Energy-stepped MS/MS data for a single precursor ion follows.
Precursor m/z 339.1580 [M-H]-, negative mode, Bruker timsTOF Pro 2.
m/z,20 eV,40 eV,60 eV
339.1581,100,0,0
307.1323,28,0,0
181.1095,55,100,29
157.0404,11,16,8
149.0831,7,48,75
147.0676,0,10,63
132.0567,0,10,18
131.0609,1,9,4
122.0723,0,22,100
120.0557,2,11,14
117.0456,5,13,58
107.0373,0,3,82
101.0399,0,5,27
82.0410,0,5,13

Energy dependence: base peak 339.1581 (C17H19N6O2-) at low CE -> 122.0723 (C6H8N3-) at high CE.
FRAGMENTS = 307.1323 C16H15N6O-; 181.1095 C8H13N4O-; 157.0404 C9H5N2O-; 149.0831 C7H9N4-; 147.0676 C7H7N4-; 132.0567 C7H6N3-; 122.0723 C6H8N3-; 120.0557 C6H6N3-
FORMULA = C17H20N6O2
NAME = 2-(2H-indazol-2-yl)-1-[(2S,4R)-4-methoxy-2-(3-methyl-1H-1,2,4-triazol-5-yl)pyrrolidin-1-yl]ethan-1-one
SMILES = COC1CC(c2nc(C)n[nH]2)N(C(=O)Cn2cc3ccccc3n2)C1
